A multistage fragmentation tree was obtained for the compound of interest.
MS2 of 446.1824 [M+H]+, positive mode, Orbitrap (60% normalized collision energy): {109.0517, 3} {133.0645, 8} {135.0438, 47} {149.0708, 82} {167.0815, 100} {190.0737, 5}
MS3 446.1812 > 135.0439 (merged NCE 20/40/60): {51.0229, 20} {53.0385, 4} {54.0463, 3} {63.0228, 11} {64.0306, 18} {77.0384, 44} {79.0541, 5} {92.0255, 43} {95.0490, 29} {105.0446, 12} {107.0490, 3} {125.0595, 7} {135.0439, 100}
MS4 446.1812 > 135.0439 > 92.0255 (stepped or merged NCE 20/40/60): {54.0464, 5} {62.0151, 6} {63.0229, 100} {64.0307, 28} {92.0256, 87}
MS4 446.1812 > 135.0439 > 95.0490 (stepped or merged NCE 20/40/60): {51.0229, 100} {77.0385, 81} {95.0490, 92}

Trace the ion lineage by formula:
C24H24N5O4+ -(C16H17N5O2)-> C8H7O2+ -(C2H3O)-> C6H4O+
C24H24N5O4+ -(C16H17N5O2)-> C8H7O2+ -(C2O)-> C6H7O+
{"formula": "C24H23N5O4", "smiles": "COc1ccc(-c2nnc(COc3ccc(NC(=O)c4n[nH]c5c4CCCC5)cc3)o2)cc1"}
